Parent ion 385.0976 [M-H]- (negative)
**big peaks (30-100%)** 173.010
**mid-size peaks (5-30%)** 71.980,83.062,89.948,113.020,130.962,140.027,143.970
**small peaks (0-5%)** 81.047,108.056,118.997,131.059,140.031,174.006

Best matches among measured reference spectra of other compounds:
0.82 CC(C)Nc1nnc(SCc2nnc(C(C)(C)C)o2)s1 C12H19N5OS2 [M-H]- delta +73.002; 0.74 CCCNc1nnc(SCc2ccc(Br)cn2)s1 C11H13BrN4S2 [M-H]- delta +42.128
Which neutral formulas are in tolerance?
C16H20F2N4OS2 (+0.6 ppm), C14H22F3N2O3PS (+2.1 ppm), C13H19ClN8O2S (+2.2 ppm), C15H16F2N4O6 (+2.8 ppm); 164 CHNOPSFCl formulas within 10 ppm
Empirical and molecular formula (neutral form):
C16H20F2N4OS2
Precursor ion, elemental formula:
C16H19F2N4OS2-
Which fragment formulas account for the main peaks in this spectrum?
143.970 C3H2N3S2-
Hydrogen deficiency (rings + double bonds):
8
Putative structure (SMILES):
CCCNc1nnc(SCC(=O)N(C)C(C)c2ccc(F)c(F)c2)s1
MS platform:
Bruker timsTOF Pro 2
CE:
60 eV
Collision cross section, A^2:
186.1
